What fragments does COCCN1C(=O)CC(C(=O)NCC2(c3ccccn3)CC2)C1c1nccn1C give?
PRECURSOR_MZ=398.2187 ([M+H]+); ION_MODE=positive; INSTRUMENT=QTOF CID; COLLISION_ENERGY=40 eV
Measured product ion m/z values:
#mz,I(rel),Ion
132.0809,1.00,C9H10N+
168.0659,1.00,C8H10NO3+
149.0711,0.79,C8H9N2O+
250.1187,0.58,C12H16N3O3+
175.0868,0.51,C10H11N2O+
168.1129,0.35,C8H14N3O+
121.0757,0.33,C7H9N2+
224.1397,0.31,C11H18N3O2+
222.1244,0.27,C11H16N3O2+
83.0610,0.25,C4H7N2+
117.0574,0.23,C8H7N+
192.1129,0.22,C10H14N3O+
192.0775,0.22,C9H10N3O2+
366.1929,0.18,C20H24N5O2+
136.0876,0.18,C7H10N3+
218.0933,0.15,C11H12N3O2+
CCS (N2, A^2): 192.6
